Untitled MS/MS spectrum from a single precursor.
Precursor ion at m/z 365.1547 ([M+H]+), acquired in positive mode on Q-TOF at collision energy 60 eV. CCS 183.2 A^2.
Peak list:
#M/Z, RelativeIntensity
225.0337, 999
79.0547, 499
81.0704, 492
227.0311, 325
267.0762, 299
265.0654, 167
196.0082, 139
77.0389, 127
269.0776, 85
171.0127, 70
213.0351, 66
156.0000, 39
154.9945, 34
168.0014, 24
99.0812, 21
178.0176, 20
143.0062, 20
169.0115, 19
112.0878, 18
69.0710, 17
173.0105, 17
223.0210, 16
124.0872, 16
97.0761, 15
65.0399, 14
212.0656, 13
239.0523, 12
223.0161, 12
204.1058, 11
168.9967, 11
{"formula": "C18H22ClFN4O", "smiles": "C1CCN(c2nnc(-c3ccc(Cl)cc3F)n2CC2CCCCO2)C1", "name": "3-(4-chloro-2-fluorophenyl)-4-[(oxan-2-yl)methyl]-5-(pyrrolidin-1-yl)-4H-1,2,4-triazole"}
